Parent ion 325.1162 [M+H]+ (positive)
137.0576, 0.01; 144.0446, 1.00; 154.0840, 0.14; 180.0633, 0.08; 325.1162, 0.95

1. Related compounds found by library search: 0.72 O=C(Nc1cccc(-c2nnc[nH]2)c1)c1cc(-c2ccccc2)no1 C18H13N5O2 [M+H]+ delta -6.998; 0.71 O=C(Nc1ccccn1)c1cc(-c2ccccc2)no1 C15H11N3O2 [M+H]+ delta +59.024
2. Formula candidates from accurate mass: C18H19ClF2O (-1.0 ppm), C16H15F3N2O2 (+1.1 ppm), C14H23ClFO3P (+9.8 ppm); 63 CHNOPSFCl formulas within 10 ppm
3. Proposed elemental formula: C16H15F3N2O2
4. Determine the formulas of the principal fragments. 180.0633 C7H9F3NO+; 154.0840 C6H11F3N+; 144.0446 C9H6NO+
5. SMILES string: C1C(C(F)(F)F)CCCN1C(=O)c1cc(-c2ccccc2)no1
6. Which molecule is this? 1-(3-phenyl-1,2-oxazole-5-carbonyl)-3-(trifluoromethyl)piperidine
7. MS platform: Bruker timsTOF Pro 2
8. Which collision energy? 20 eV
9. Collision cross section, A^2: 172.0
